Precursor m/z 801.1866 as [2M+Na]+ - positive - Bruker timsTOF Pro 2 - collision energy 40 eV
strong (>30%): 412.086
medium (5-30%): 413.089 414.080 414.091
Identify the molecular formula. C17H19N5O2S2
